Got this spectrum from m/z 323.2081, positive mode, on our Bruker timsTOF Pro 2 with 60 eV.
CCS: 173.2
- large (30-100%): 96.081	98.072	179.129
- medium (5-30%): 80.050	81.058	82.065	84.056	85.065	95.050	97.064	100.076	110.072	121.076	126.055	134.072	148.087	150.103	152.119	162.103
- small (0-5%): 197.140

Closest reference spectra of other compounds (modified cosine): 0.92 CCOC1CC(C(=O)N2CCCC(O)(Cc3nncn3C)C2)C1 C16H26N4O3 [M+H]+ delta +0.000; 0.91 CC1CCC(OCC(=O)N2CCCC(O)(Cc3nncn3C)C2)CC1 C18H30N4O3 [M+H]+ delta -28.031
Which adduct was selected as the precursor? [M+H]+
Formula: C16H26N4O3
m/z 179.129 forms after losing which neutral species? C7H12O3
Which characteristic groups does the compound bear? amide, alcohol, methoxy, piperidine
Enter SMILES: COC1(CC(=O)N2CCCC(O)(Cc3nncn3C)C2)CCC1
